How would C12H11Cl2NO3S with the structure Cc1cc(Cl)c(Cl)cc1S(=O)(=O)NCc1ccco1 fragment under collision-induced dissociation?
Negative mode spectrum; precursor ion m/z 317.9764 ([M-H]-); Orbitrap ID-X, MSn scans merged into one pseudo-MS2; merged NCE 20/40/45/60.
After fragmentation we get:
masses: [63.9619,64.9697,158.9766,160.0063,173.9879,174.9721,222.9385,317.9763]
heights: [0.144,0.362,0.280,0.044,0.087,0.043,0.110,1.000]
